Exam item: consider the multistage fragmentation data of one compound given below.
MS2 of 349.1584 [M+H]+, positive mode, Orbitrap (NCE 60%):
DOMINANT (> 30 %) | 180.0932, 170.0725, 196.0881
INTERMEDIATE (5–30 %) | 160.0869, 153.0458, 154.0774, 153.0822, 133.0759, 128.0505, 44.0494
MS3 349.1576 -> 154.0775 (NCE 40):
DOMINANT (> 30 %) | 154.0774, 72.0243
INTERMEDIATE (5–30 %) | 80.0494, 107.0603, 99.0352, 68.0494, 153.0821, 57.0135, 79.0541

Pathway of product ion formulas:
C16H19F2N6O+ -(C9H10FN3O)-> C7H9FN3+
{"formula": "C16H18F2N6O", "smiles": "Cc1nc(N2CCN(c3ncnc(C4CC4)c3F)CC2)[nH]c(=O)c1F"}
